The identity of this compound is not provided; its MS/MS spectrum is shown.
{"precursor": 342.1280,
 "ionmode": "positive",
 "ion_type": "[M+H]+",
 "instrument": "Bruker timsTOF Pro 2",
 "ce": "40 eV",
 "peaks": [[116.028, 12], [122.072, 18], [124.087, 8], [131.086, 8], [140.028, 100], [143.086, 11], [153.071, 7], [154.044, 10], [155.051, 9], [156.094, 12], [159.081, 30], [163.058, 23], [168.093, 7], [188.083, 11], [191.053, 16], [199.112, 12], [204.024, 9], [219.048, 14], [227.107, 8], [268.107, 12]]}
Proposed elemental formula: C18H19N3O2S. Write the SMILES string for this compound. C=CCn1c(C)nnc1SCc1cc(=O)oc2cc(C)c(C)cc12.
